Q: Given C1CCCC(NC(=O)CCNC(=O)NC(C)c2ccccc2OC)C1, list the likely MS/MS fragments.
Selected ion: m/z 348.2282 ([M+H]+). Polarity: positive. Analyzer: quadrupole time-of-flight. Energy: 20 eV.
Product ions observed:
strong (>30%): 135.081 [C9H11O+] 171.150 [C9H19N2O+] 197.129 [C10H17N2O2+] 214.156 [C10H20N3O2+]
weak (<5%): 348.228 [C19H30N3O3+] 115.051 [C4H7N2O2+]
CCS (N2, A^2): 192.8
